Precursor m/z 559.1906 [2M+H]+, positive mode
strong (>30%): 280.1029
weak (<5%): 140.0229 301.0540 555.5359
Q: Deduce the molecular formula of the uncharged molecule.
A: C14H17NO3S
Q: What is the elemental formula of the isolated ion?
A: C28H35N2O6S2+
Q: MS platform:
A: Bruker timsTOF Pro 2
Q: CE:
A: 40 eV
